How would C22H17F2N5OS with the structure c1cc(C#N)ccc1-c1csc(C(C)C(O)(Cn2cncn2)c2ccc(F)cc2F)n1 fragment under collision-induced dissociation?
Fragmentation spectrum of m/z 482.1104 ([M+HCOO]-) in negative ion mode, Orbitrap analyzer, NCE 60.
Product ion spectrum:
65.0141 | 36 C3HN2-
85.0113 | 93
108.0200 | 83 C4H2N3O-
113.0205 | 32 C6H3F2-
198.0251 | 80
202.0416 | 100
213.0486 | 77
222.0477 | 34
